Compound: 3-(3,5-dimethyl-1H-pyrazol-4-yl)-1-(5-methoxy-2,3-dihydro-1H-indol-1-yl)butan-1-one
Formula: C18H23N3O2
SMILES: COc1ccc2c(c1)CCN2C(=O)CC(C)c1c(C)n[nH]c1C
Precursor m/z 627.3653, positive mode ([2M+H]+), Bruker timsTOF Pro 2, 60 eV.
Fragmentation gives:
>30%: [123.0923 [C7H11N2+]]
5-30%: [150.0915 [C9H12NO+], 165.1031 [C9H13N2O+], 314.1862 [C18H24N3O2+]]
<5%: [148.0767 [C9H10NO+], 192.1018 [C11H14NO2+]]
